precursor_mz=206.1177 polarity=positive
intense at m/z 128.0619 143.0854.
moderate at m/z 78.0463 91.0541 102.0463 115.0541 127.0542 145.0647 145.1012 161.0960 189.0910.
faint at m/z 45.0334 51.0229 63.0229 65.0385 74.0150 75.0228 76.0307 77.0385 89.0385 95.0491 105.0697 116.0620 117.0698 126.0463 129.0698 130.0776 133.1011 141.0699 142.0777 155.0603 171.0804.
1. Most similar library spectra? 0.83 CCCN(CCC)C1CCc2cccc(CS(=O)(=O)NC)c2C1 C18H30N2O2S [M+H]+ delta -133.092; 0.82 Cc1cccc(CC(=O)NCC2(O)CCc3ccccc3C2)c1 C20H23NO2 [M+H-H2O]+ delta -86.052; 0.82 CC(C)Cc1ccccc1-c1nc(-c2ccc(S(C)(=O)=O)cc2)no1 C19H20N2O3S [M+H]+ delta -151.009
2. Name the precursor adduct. [M+H]+
3. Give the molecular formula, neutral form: C12H15NO2
4. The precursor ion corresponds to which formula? C12H16NO2+
5. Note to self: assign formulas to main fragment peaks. 189.0910 C12H13O2+, 161.0960 C11H13O+, 145.1012 C11H13+, 145.0647 C10H9O+, 143.0854 C11H11+, 128.0619 C10H8+, 102.0463 C8H6+, 78.0463 C6H6+
6. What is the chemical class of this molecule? Carboxylic acids and derivatives
7. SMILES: NC1(C(=O)O)CCCCc2ccccc21
8. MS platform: Orbitrap ID-X, MSn scans merged into one pseudo-MS2
9. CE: NCE 15/20/40/60 merged
